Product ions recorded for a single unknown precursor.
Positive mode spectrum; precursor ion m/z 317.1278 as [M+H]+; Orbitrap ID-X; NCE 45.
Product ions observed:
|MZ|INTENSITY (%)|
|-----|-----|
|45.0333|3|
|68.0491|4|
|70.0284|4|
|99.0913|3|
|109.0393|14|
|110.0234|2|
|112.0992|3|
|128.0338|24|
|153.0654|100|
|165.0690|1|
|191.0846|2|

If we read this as [M+H]+, the neutral should be 317.1278 - 1.0073 = 316.1205 Da.
Taking C12H20N4O4S from the 25 candidates at 5 ppm (0.0 ppm error, RDBE 5).
Interpretation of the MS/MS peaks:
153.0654 C7H9N2O2+, loss of C5H12N2O2S
109.0393 C5H5N2O+, loss of C7H16N2O3S
70.0284 C3H4NO+, loss of C9H17N3O3S
68.0491 C4H6N+, loss of C8H15N3O4S
Interpreted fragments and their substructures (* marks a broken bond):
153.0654 *CCNC(=O)c1cc(C)on1
70.0284 *CCNC(*)=O
Candidate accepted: C1CN(CCNC(=O)c2cc(C)on2)CCN1S(C)(=O)=O, C12H20N4O4S.
